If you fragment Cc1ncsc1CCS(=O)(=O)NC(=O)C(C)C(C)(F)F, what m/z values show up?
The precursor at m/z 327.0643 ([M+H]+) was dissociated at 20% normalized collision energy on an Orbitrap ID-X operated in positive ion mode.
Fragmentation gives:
0-5% | 138.072
5-30% | 126.037	142.032	208.010	233.005
30-100% | 189.999	327.064
